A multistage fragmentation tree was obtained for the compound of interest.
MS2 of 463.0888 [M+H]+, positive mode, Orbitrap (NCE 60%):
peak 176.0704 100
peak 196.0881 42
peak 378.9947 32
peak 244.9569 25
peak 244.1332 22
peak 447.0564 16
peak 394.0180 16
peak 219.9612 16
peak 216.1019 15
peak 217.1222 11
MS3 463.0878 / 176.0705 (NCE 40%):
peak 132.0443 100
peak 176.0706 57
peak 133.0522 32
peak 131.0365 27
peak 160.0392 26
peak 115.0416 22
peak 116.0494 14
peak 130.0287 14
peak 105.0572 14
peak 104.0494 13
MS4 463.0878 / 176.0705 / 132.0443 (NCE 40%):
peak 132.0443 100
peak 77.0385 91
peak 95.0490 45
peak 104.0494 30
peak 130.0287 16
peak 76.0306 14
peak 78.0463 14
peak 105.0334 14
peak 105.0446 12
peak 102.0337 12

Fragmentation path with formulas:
C21H24IN2O2+, minus C11H14IN gives C10H10NO2+, minus C2H4O gives C8H6NO+
Which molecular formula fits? C21H23IN2O2. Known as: N-(6,7-dimethoxy-3,4-dihydrospiro[isoquinoline-3,1'-cyclopentane]-1(2H)-ylidene)-4-iodoaniline. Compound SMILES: COc1cc2c(cc1OC)C(Nc1ccc(I)cc1)=NC1(CCCC1)C2.
